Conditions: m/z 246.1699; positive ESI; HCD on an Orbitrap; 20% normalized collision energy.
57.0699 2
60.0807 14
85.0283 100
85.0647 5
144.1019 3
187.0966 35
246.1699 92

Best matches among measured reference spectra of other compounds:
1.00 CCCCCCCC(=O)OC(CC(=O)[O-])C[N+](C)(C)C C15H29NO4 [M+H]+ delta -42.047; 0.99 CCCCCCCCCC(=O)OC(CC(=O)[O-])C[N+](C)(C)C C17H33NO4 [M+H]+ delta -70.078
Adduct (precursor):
[M]+
Elemental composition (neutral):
C12H24NO4+
Can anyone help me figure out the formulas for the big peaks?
187.0966 C9H15O4+; 85.0647 C5H9O+; 85.0283 C4H5O2+; 60.0807 C3H10N+
NP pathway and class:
Fatty acids; Fatty esters
What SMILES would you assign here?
CC(C)CC(=O)OC(CC(=O)O)C[N+](C)(C)C
What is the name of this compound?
isovaleryl-l-carnitine
It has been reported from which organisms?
Panax ginseng
